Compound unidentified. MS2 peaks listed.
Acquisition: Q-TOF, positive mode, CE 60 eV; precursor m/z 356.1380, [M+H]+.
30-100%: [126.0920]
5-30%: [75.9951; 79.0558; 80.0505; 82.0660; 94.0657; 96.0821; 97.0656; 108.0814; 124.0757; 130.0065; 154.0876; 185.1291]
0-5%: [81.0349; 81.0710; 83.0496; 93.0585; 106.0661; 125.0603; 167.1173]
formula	C16H22ClN3O4
smiles	CNC(=O)C12CCOCC1CN(C(=O)CCc1c(C)noc1Cl)C2
